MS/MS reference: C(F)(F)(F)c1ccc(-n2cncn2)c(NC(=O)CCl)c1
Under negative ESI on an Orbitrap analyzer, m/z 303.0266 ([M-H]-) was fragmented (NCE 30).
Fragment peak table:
mz,abundance,Ion
303.0263,100,C11H7ClF3N4O-
68.0250,71,C2H2N3-
267.0493,10,C11H6F3N4O-
240.0386,9,C10H5F3N3O-
200.0440,7,
227.0546,6,C9H6F3N4-
239.0548,6,C10H6F3N4-
210.0285,5,C9H3F3N3-
